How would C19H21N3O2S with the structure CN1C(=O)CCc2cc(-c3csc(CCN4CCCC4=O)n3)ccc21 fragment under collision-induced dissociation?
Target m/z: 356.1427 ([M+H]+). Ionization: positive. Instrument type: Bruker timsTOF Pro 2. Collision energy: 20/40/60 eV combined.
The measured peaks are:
| m/z | rel. int. | ion |
|---|---|---|
| 271.091 | 100 | C15H15N2OS+ |
| 356.144 | 34 | C19H22N3O2S+ |
| 217.070 | 5 |  |
| 176.053 | 5 |  |
| 162.038 | 5 |  |
| 218.065 | 4 |  |
| 174.092 | 4 |  |
| 215.064 | 4 | C12H11N2S+ |
| 163.045 | 3 |  |
